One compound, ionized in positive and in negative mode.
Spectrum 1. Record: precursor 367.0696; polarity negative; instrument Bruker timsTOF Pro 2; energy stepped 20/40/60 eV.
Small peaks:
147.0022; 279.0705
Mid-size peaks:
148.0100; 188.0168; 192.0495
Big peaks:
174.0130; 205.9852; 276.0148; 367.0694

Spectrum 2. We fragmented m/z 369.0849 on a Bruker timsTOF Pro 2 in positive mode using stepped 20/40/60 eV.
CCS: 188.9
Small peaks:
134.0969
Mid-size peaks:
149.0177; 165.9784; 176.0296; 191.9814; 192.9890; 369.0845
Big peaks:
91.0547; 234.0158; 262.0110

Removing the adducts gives 368.0769 from 367.0696 as [M-H]-, 368.0776 from 369.0849 as [M+H]+.
Which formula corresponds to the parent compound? C18H16N4OS2
Main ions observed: from the [M-H]- precursor, 276.0148 C11H8N4OS2-, 205.9852 C8H4N3S2-, 192.0495 C10H10NOS-, 174.0130 C8H4N3S-
Top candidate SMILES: CC(Sc1nnc2sc3ccccc3n12)C(=O)NCc1ccccc1
